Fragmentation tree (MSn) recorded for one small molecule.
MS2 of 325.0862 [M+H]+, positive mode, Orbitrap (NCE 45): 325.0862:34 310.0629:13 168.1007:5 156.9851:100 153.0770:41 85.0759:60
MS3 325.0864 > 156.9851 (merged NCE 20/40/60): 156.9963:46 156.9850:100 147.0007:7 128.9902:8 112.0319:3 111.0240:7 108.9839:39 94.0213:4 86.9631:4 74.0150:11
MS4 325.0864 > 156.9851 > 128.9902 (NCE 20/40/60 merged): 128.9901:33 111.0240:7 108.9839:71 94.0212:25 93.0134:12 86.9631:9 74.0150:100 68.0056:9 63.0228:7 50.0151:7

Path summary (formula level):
C14H15ClFN4O2+ -(C7H12N4O)-> C7H3ClFO+ -(CO)-> C6H3ClF+
1. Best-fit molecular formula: C14H14ClFN4O2
2. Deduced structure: COc1ncc(NC(=O)c2ccc(F)cc2Cl)c(N(C)C)n1
